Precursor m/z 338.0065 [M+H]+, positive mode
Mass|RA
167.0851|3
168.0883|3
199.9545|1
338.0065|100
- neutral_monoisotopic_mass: 336.9997
- Candidate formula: C12H12BrN5S
- Instrument: Orbitrap ID-X
- Collision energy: NCE 20%
